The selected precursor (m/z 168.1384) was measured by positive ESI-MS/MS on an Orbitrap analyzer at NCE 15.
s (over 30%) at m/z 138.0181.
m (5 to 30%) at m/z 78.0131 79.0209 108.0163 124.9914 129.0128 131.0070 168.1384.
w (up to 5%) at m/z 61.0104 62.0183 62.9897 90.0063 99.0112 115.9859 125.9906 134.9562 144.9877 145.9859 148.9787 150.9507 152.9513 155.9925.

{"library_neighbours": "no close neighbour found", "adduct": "[M+H-H2O]+", "formula": "C10H19NO2", "smiles": "CC(C)CN1CCC(C(=O)O)CC1", "name": "1-isobutylpiperidine-4-carboxylic acid"}
